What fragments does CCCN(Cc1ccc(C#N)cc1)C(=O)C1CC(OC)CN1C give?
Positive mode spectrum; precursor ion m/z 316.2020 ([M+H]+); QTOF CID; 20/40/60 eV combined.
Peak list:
Abundant, >30%: 82.065 [C5H8N+] 114.091 [C6H12NO+]
Less abundant, 5-30%: 67.042 [C4H5N+] 316.202 [C18H26N3O2+]
Collision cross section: 180.3
